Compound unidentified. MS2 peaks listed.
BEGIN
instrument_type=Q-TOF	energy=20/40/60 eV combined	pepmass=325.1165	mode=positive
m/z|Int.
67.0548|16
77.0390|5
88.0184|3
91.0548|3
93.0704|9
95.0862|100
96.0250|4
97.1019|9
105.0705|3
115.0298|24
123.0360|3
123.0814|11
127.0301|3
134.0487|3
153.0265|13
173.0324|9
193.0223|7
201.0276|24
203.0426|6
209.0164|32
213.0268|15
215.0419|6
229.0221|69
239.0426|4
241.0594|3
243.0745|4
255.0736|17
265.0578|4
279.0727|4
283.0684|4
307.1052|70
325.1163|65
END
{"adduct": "[M+H]+", "neutral_mass": "324.1086", "neutral_losses": "H2O (water) to 307.1052", "formula": "C16H15F3N2O2", "smiles": "O=C(Nc1cccc2oc(C(F)(F)F)nc12)C(C1CC1)C1CC1"}
